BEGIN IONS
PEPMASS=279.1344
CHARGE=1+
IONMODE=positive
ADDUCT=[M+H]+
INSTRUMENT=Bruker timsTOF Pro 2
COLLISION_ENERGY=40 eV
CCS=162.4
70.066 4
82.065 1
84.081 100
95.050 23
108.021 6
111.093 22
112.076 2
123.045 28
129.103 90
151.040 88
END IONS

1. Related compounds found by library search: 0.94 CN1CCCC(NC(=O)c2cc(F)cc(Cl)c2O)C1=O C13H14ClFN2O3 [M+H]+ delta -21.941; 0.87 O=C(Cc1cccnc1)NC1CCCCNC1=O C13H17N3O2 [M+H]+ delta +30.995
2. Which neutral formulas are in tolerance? C14H18N2O4 (+1.7 ppm), C12H23FN2S2 (-5.6 ppm), C12H15FN6O (-7.2 ppm); 19 CHNOPSFCl formulas within 10 ppm
3. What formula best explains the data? C14H18N2O4
4. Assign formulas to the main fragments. 151.040 C8H7O3+; 129.103 C6H13N2O+; 84.081 C5H10N+
5. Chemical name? 2-hydroxy-5-methoxy-N-(1-methyl-2-oxopiperidin-3-yl)benzamide
6. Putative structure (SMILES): COc1ccc(O)c(C(=O)NC2CCCN(C)C2=O)c1
